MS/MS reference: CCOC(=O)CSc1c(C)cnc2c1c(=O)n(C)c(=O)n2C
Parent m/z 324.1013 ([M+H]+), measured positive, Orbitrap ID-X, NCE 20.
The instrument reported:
strong (>30%): 324.1014 [C14H18N3O4S+]
medium (5-30%): 236.0491 [C10H10N3O2S+] 237.0569 250.0645 [C11H12N3O2S+]
weak (<5%): 278.0597 [C12H12N3O3S+] 296.0704 [C12H14N3O4S+]
